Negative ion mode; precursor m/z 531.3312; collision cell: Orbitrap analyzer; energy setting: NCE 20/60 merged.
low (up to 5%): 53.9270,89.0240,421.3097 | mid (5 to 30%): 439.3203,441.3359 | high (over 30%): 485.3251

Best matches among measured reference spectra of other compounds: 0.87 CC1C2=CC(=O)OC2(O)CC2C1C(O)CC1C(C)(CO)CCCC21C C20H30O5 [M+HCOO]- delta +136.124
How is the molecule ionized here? [M+HCOO]-
Formula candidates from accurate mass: C21H45F3N6OS (+0.5 ppm), C20H44F2N6O5 (-2.3 ppm), C30H46O5 (-3.1 ppm), C26H50N2O2S2 (+3.3 ppm); 37 CHNOPSFCl formulas within 5 ppm
Q: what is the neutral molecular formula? C30H46O5
What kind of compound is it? Lipids and lipid-like molecules / Prenol lipids
Identify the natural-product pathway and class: Terpenoids / Triterpenoids / Lupane triterpenoids
Groups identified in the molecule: carboxylic acid, alcohol, steroid-type tetracycle
What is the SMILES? CC12CCC(O)C(C)(C)C1CCC1(C)C2CCC2C3C(C(=C)C)CCC3(C(=O)O)CCC21C(=O)O
Which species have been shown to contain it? Heteropanax fragrans
